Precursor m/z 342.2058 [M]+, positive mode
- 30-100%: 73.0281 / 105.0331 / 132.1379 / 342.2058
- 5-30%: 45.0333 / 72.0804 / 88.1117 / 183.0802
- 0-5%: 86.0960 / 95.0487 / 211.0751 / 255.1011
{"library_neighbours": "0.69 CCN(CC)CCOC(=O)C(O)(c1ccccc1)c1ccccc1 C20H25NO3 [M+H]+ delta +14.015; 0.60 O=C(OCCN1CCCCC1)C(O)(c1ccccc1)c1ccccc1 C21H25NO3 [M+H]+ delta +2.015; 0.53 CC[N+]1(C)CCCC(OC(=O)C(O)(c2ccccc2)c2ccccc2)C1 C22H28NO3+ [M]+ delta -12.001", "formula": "C21H28NO3+", "fragments": "132.1379 C7H18NO+; 105.0331 C7H5O+; 73.0281 C3H5O2+", "class": "Diphenylmethanes", "smiles": "CC[N+](C)(CC)CCOC(=O)C(O)(c1ccccc1)c1ccccc1", "name": "Methylbenactyzium", "instrument": "Orbitrap ID-X", "collision_energy": "merged NCE 20/30/60"}
